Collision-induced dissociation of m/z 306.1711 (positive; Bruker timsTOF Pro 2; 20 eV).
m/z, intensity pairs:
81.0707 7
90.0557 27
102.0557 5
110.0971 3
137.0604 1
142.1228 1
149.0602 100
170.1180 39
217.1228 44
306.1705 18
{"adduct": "[M+H]+", "fragments": "217.1228 C14H17O2+, 170.1180 C9H16NO2+, 149.0602 C9H9O2+", "formula": "C17H23NO4", "rdbe": "7", "smiles": "COCC(=O)NCC1(c2ccc3c(c2)OCCO3)CCCC1", "name": "N-{[1-(2,3-dihydro-1,4-benzodioxin-6-yl)cyclopentyl]methyl}-2-methoxyacetamide"}
